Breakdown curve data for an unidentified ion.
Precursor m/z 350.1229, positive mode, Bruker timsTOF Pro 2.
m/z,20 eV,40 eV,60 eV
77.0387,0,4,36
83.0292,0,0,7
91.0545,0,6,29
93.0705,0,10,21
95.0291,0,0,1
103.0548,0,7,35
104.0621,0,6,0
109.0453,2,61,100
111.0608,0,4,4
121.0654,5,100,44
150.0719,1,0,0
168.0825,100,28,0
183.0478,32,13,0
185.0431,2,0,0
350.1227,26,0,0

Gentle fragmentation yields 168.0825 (C9H11FNO+) as the main ion, while stronger fragmentation makes 109.0453 (C7H6F+) the main ion.
Question: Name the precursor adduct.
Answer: [M+H]+
Question: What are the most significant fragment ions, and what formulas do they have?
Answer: 183.0478 C9H11O2S+, 168.0825 C9H11FNO+, 109.0453 C7H6F+, 103.0548 C8H7+, 91.0545 C7H7+, 77.0387 C6H5+
Question: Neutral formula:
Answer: C18H20FNO3S
Question: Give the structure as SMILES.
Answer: CC(c1ccc(S(C)(=O)=O)cc1)N(C)C(=O)Cc1cccc(F)c1
